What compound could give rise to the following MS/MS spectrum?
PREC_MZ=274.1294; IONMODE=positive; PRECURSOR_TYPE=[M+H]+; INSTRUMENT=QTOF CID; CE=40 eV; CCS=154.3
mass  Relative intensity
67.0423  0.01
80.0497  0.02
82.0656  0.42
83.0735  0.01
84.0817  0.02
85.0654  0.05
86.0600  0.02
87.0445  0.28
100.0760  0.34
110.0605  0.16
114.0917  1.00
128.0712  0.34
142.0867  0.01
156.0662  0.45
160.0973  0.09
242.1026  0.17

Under [M+H]+, neutral M equals 274.1294 - 1.0073 = 273.1221 Da.
Accurate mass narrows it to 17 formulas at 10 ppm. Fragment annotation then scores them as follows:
C13H15N5O2 -1.7 ppm, 78%
C12H19NO6 +3.2 ppm, 99%
C10H16FN5O3 -5.8 ppm, 94%
C11H20N3O3P -7.7 ppm, 94%
C13H20FNO2S +8.2 ppm, 83%
The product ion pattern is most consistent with C12H19NO6 (mass error +3.2 ppm, RDBE 4).
Reading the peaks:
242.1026 C11H16NO5+, loss of methanol (CH4O)
160.0973 C7H14NO3+, loss of C5H6O3
156.0662 C7H10NO3+, loss of C5H10O3
128.0712 C6H10NO2+, loss of C6H10O4
114.0917 C6H12NO+, loss of C6H8O5
110.0605 C6H8NO+, loss of C6H12O5
100.0760 C5H10NO+, loss of C7H10O5
87.0445 C4H7O2+, loss of C8H13NO4
82.0656 C5H8N+, loss of C7H12O6
Result: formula C12H19NO6, SMILES COCC1(C(=O)O)CCCN1C(=O)C1COCCO1
